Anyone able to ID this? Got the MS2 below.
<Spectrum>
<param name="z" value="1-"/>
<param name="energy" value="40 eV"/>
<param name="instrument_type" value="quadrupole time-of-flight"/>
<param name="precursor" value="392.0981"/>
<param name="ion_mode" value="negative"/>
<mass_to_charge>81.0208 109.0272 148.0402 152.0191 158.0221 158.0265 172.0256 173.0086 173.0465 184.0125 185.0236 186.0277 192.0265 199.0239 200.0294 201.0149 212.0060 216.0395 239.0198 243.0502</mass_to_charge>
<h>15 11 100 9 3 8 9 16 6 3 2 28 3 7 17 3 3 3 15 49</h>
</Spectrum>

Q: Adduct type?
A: [M-H]-
Q: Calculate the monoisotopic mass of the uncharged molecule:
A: 393.1049
Q: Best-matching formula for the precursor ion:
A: C17H13F3N5O3-
Q: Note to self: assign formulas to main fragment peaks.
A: 243.0502 C9H6F3N4O-, 239.0198 C9H2F3N4O-, 199.0239 C7H2F3N4-, 173.0465 C8H5N4O-, 148.0402 C8H6NO2-
Q: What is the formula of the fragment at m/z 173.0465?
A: C8H5N4O-
Q: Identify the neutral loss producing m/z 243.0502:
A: C8H7NO2
Q: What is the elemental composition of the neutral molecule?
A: C17H14F3N5O3
Q: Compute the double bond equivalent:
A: 12
Q: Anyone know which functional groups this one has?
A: amide, phenol, methoxy, benzene ring, pyrazole, trifluoromethyl
Q: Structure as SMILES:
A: COc1ccc(-n2ncc(C(=O)Nc3cc(C)ccc3O)c2C(F)(F)F)nn1
